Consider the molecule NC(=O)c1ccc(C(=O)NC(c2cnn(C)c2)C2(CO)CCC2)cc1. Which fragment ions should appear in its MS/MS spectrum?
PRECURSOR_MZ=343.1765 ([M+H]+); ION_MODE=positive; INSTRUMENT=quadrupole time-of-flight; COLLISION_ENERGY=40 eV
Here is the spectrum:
tall, > 30 %	95.061 148.039
medium, 5–30 %	77.039 79.055 83.061 103.018 105.034 120.045 120.081 133.077 135.092 146.084 149.108 161.108 179.119
short, ≤ 5 %	92.049 94.067 111.056 134.097 151.088
